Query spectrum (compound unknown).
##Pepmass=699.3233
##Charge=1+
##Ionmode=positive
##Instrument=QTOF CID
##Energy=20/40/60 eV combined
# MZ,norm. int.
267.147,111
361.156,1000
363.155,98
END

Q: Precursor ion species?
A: [2M+Na]+
Q: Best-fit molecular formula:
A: C17H26N2O3S
Q: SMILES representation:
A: c1ccccc1C(CS(C)(=O)=O)NCC(=O)N1CCCC(C)C1
